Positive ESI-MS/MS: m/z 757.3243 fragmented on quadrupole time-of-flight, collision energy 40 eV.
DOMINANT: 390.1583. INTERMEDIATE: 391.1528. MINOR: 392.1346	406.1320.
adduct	[2M+Na]+
neutral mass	367.1678
formula	C16H25N5O3S
precursor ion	C32H50N10NaO6S2+
rdbe	7
